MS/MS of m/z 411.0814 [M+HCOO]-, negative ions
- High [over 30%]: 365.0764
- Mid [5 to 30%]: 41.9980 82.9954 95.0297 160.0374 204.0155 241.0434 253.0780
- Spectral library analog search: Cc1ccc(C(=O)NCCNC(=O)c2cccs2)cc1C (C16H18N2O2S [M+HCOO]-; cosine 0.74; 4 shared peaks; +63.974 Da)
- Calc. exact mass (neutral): 366.0838
- Based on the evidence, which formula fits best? C20H15FN2O2S
- SMILES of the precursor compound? O=C(Nc1ccc2c(c1)N(C(=O)c1cccs1)CC2)c1ccc(F)cc1
- MS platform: Orbitrap ID-X
- Collision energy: merged NCE 15/20/60
